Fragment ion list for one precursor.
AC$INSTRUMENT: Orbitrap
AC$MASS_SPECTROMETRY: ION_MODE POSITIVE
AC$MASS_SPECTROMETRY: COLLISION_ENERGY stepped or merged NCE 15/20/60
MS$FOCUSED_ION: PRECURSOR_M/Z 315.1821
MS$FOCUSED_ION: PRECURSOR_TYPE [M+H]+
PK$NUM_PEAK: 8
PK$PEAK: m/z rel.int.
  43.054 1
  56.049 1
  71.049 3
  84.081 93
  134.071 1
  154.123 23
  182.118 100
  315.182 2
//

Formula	C17H22N4O2
Groups	amide; benzene ring; piperidine; imidazole
Smiles	CCCC(=O)N1CCCCC1C(=O)Nc1nc2ccccc2[nH]1
